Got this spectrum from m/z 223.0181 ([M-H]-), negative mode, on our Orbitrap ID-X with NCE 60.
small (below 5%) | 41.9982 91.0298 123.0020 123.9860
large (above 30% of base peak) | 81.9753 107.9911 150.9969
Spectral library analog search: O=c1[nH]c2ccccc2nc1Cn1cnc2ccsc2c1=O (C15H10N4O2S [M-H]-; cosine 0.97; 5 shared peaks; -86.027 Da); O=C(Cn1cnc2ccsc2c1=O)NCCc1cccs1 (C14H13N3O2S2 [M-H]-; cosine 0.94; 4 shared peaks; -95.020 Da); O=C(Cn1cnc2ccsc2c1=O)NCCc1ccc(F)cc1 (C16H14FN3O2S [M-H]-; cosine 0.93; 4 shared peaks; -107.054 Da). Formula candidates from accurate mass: C9H8N2O3S (-0.8 ppm), C8H10ClFO4 (+0.9 ppm), C12H4F4 (+2.1 ppm), C9H5F5O (-3.0 ppm); 8 CHNOPSFCl formulas within 5 ppm. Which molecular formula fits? C9H8N2O3S. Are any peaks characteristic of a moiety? 41.9982 = cyanate. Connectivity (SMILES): O=C(O)CCn1cnc2ccsc2c1=O.
